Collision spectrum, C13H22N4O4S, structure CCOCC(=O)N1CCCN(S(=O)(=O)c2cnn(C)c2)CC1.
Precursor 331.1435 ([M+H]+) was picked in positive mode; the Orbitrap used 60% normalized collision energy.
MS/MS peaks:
-----
- 42.0337 [0.08] (C2H4N+)
- 44.0493 [0.13] (C2H6N+)
- 57.0570 [0.11] (C3H7N+)
- 58.0648 [0.18] (C3H8N+)
- 59.0488 [0.21] (C3H7O+)
- 68.0491 [0.07] (C4H6N+)
- 70.0648 [0.16] (C4H8N+)
- 82.0647 [0.31] (C5H8N+)
- 83.0600 [0.15] (C4H7N2+)
- 83.0725 [0.09] (C5H9N+)
- 95.0600 [0.09] (C5H7N2+)
- 97.0393 [0.08]
- 97.0756 [0.10] (C5H9N2+)
- 98.0834 [0.31] (C5H10N2+)
- 99.0913 [0.09] (C5H11N2+)
- 111.0913 [0.27] (C6H11N2+)
- 112.0991 [0.45] (C6H12N2+)
- 145.0062 [1.00] (C4H5N2O2S+)
- 163.0532 [0.09] (C5H11N2O2S+)
- 214.0643 [0.12] (C8H12N3O2S+)
-----
